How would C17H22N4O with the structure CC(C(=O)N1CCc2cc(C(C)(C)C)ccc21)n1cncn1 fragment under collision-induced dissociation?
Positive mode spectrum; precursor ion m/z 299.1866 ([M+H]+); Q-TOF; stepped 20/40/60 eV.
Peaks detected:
m/z: 299.187,174.092,202.160,146.097,186.128,187.136,172.113,230.155,159.069,130.067,131.073,156.081
RA: 100,69,65,26,19,15,13,8,6,4,4,4
CCS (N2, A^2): 185.0
